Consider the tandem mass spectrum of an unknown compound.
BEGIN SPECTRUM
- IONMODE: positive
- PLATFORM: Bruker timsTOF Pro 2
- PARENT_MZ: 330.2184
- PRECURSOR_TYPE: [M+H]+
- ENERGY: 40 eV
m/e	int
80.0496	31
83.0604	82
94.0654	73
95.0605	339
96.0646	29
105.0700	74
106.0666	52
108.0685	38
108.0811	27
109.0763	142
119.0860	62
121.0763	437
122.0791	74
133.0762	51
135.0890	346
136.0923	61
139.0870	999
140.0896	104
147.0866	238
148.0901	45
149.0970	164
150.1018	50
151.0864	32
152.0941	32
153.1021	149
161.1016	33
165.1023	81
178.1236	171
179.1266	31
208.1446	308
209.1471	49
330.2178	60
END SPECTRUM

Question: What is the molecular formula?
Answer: C19H27N3O2
Question: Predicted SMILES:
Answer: Cc1ccc(C)c(OCCN2CC(CO)C(c3cnn(C)c3)C2)c1
